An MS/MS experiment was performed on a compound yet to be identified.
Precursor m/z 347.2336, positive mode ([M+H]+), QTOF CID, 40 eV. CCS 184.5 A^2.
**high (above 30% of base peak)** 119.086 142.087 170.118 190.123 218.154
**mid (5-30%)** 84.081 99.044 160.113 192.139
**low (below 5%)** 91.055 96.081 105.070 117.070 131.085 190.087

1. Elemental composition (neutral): C20H30N2O3
2. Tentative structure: Cc1ccccc1C1CN(CCCN2CCC(C(=O)O)CC2)CCO1
